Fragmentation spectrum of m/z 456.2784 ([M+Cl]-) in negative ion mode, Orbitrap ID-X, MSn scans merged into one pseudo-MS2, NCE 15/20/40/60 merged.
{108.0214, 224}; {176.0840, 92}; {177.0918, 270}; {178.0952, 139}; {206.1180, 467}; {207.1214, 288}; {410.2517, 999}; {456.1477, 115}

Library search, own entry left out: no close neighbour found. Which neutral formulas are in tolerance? C27H39N3O (-0.7 ppm), C25H44NO2P (-4.7 ppm), C20H44N3O4P (+4.9 ppm); 10 CHNOPSFCl formulas within 5 ppm. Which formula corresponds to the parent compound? C27H39N3O. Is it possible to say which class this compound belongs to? Benzene and substituted derivatives / N-phenylureas. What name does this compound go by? Nevanimibe. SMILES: CC(C)c1cccc(C(C)C)c1NC(=O)NCC1(c2ccc(N(C)C)cc2)CCCC1.
